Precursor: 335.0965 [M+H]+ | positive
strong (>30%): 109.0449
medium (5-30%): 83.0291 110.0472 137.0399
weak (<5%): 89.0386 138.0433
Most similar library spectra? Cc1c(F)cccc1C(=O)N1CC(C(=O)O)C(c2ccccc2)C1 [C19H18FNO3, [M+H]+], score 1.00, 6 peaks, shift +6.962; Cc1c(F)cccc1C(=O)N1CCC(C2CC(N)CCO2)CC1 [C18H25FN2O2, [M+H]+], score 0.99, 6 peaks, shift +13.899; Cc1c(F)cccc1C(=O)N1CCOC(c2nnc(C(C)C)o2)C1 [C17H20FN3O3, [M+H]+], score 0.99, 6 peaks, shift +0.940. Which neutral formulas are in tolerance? C10H10N10O4 (+1.7 ppm), C17H16ClFN2O2 (+2.4 ppm), C7H14ClF3N8O2 (+3.6 ppm), C14H20Cl2F4 (+4.2 ppm); 91 CHNOPSFCl formulas within 10 ppm. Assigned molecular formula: C17H16ClFN2O2. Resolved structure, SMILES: c1ccc(C(C)(NC(=O)c2cc(F)ccc2C)C(N)=O)cc1Cl. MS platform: Bruker timsTOF Pro 2. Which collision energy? 60 eV. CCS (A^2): 248.0.
